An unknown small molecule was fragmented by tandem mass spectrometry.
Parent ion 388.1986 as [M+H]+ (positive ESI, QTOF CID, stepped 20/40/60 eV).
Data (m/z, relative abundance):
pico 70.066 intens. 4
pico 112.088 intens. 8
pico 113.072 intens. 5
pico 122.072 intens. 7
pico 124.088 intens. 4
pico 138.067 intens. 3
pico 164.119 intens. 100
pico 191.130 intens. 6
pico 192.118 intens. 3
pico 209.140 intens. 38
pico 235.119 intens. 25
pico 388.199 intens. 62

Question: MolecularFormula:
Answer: C19H25N5O4
Question: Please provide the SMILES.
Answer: COc1ccc(NC(=O)NC2CCCN(c3cc(C)nn3C)C2=O)cc1OC
